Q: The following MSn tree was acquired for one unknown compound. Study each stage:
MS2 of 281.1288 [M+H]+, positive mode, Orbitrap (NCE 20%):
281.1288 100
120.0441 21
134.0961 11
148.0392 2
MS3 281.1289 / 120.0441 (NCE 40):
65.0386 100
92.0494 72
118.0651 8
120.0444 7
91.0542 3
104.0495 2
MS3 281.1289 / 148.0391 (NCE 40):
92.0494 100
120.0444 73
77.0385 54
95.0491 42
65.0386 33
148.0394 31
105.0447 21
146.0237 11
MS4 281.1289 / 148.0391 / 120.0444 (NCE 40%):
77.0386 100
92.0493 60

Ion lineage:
C17H17N2O2+, minus C10H11NO gives C7H6NO+
C17H17N2O2+, minus C9H11N gives C8H6NO2+, minus CO gives C7H6NO+
Assigned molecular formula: C17H16N2O2. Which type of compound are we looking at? Organoheterocyclic compounds > Benzodiazepines > 1,4-benzodiazepines. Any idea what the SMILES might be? c12ccccc1C(=O)N(C)C(Cc1ccccc1)C(=O)N2. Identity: cyclopeptine.
